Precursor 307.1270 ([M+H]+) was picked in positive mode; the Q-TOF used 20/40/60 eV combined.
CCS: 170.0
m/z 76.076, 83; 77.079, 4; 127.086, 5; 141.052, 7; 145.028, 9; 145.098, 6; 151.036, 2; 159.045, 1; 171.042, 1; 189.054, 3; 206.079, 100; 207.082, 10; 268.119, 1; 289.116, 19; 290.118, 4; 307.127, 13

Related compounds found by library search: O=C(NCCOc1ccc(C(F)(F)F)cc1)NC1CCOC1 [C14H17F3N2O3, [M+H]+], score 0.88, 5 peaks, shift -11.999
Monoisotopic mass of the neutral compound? 306.1191
Possible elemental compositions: C10H18F4N2O4 (-1.8 ppm), C13H17F3N2O3 (+1.9 ppm), C18H20ClFO (+3.4 ppm), C8H20F2N4O4S (+7.8 ppm), C16H22N2S2 (-8.9 ppm); 42 CHNOPSFCl formulas within 10 ppm
Give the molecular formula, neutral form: C13H17F3N2O3
Top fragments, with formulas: 289.116 C13H16F3N2O2+, 206.079 C9H11F3NO+, 76.076 C3H10NO+
Functional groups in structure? alcohol; urea; benzene ring; trifluoromethyl
Proposed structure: c1(OCCNC(=O)NCC(C)O)ccc(C(F)(F)F)cc1
Name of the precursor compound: 3-[(2R)-2-hydroxypropyl]-1-{2-[4-(trifluoromethyl)phenoxy]ethyl}urea
